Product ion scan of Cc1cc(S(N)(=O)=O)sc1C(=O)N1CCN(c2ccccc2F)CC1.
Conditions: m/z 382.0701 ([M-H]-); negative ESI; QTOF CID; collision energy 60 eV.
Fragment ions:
strong (>30%): 77.966 175.984
medium (5-30%): 78.035 78.973 82.996 110.042 112.023
weak (<5%): 70.995 79.981 111.014
CCS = 194.5
